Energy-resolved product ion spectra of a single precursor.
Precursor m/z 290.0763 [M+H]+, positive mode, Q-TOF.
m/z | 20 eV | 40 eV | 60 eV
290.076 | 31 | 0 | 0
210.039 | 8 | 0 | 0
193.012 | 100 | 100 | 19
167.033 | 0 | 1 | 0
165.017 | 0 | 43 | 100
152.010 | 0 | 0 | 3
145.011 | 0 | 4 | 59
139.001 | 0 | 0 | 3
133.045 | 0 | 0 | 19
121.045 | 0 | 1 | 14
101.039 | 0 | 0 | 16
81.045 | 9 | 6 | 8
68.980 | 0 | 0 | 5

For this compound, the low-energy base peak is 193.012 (C10H6FOS+) and the high-energy base peak is 165.017 (C9H6FS+).
1. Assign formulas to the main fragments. 193.012 C10H6FOS+; 165.017 C9H6FS+; 145.011 C9H5S+
2. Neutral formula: C14H12FN3OS
3. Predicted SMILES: Cc1c(C(=O)NCc2ncc[nH]2)sc2cccc(F)c12
